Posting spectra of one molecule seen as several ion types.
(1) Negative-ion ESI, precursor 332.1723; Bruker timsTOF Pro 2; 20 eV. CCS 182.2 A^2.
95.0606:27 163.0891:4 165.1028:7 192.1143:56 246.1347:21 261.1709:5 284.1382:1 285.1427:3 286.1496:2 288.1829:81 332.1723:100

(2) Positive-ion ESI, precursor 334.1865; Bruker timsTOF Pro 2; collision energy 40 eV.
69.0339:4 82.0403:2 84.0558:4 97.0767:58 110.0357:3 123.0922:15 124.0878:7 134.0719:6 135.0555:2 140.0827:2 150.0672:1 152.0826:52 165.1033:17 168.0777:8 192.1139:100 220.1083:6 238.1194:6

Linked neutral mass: 333.1796 from 332.1723 as [M-H]-, 333.1792 from 334.1865 as [M+H]+
{"formula": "C16H23N5O3", "fragments": "from the [M+H]+ precursor, 192.1139 C10H14N3O+; 165.1033 C9H13N2O+; 152.0826 C7H10N3O+; 123.0922 C7H11N2+; 97.0767 C5H9N2+", "smiles": "Cc1cc(C)n(C(C)CC(=O)Nc2cnn(C(C)(C)C(=O)O)c2)n1"}
